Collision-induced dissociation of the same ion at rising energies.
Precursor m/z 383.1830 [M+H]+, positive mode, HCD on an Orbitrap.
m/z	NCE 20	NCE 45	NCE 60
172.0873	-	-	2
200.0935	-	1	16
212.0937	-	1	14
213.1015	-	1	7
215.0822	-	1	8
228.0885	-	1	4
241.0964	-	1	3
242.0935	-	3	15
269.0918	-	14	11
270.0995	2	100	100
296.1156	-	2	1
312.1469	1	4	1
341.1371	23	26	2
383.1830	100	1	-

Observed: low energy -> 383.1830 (C19H23N6O3+) base peak; high energy -> 270.0995 (C13H12N5O2+) base peak.
formula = C19H22N6O3
class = Benzenoids / Phenol ethers
smiles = CC(Oc1ccc2c(c1)OCCn1cc(-c3ncnn3C(C)C)nc1-2)C(N)=O
